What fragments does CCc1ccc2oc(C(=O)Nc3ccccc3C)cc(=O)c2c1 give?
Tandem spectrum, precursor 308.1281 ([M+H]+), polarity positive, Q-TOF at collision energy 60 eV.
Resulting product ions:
147.045/100.0 | 160.052/94.7 | 91.055/78.0 | 77.039/77.9 | 103.055/42.7 | 131.050/36.3 | 79.054/25.6 | 159.045/23.8 | 90.046/22.4 | 149.062/21.3 | 130.066/20.0 | 89.039/15.9
